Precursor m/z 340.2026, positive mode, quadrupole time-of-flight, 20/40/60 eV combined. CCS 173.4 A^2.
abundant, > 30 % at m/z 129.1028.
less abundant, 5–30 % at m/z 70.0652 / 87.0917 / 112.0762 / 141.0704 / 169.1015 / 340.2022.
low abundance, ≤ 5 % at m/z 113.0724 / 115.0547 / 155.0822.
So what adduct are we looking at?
[M+H]+
Which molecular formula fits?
C20H25N3O2
Translate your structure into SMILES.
CC(=O)N1CCC(NC(=O)NC(C)Cc2ccc3ccccc3c2)C1
Chemical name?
3-(1-acetylpyrrolidin-3-yl)-1-[1-(naphthalen-2-yl)propan-2-yl]urea
